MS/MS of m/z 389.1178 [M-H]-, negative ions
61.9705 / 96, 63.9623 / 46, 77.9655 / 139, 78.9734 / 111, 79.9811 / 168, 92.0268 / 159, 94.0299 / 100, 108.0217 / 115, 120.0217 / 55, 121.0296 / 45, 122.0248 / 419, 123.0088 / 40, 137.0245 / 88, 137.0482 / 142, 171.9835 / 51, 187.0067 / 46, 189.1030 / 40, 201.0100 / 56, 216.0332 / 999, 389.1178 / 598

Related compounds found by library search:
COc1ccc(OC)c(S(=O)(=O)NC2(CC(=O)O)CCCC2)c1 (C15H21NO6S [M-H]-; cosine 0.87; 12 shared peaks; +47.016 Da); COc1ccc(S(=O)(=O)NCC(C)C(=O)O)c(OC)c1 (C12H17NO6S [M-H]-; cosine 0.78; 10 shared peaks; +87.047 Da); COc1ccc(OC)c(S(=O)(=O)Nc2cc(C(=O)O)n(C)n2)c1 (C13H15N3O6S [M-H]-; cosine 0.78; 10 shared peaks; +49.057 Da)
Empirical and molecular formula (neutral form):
C19H22N2O5S
Major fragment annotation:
216.0332 C8H10NO4S-; 92.0268 C6H4O-; 79.9811 H2NO2S-; 78.9734 HNO2S-; 77.9655 NO2S-
Sum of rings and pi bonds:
10
What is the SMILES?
COc1ccc(OC)c(S(=O)(=O)NCC2CC(=O)N(c3ccccc3)C2)c1
Instrument:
Orbitrap ID-X, MSn scans merged into one pseudo-MS2
Which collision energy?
merged NCE 20/40/45/60
